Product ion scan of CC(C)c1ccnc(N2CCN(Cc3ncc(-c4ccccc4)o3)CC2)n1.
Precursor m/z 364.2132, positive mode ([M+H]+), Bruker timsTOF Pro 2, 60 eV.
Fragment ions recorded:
tall: 103.055, 164.119 [C9H14N3+], 190.135 [C11H16N3+] | medium: 77.038 [C6H5+], 82.065 [C5H8N+], 105.033, 121.076 [C7H9N2+], 134.072 [C7H8N3+], 138.103 [C7H12N3+], 146.071 [C8H8N3+], 147.079, 148.087 [C8H10N3+], 149.095, 160.087 [C9H10N3+], 162.103 [C9H12N3+], 174.103 [C10H12N3+], 175.111 | short: 96.081, 123.079, 188.119 [C11H14N3+]
Ion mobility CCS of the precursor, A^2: 201.7
